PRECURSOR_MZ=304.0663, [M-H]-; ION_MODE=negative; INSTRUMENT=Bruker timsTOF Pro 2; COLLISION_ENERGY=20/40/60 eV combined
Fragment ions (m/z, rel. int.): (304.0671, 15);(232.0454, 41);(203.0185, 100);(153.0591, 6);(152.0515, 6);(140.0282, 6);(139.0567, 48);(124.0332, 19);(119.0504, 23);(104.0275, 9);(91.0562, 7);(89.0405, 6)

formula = C12H16FNO5S
smiles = COc1ccc(S(=O)(=O)N(C)C(C)C(=O)O)c(C)c1F
